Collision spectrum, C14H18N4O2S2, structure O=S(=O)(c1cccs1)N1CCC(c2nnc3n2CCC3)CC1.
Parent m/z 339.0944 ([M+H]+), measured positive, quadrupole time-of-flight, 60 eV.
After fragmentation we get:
>30% | 136.0875
5-30% | 82.0651, 108.0558, 110.0715, 123.0794, 150.1030
<5% | 148.0876
